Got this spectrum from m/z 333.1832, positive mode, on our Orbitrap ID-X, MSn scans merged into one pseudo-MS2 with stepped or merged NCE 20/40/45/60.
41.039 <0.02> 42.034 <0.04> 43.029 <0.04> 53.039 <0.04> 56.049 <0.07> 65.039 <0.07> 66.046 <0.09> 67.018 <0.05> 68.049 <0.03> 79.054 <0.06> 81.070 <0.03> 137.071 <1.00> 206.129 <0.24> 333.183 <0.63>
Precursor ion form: [M+H]+
Write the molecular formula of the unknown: C16H21FN6O
Q: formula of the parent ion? C16H22FN6O+
Give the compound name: 5-fluoro-4-methyl-6-[4-(1,3,5-trimethyl-1H-pyrazole-4-carbonyl)piperazin-1-yl]pyrimidine
Proposed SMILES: Cc1ncnc(N2CCN(C(=O)c3c(C)nn(C)c3C)CC2)c1F
